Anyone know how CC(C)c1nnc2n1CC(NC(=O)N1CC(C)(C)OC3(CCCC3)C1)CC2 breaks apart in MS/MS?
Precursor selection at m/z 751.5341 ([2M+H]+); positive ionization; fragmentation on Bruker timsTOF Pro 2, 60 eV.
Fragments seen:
> 30 % | 376.2719 [C20H34N5O2+]
5–30 % | 207.1249 [C10H15N4O+],358.2609 [C20H32N5O+]
≤ 5 % | 152.1442 [C10H18N+],170.1551 [C10H20NO+]
Ion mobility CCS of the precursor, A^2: 289.1
